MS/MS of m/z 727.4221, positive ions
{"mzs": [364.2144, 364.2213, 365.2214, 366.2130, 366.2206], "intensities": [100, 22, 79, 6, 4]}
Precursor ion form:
[2M+H]+
Give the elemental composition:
C21H25N5O
Give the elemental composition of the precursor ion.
C42H51N10O2+
Major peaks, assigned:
364.2144 C21H26N5O+
Instrument:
Bruker timsTOF Pro 2
CE:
20 eV
CCS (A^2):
263.9
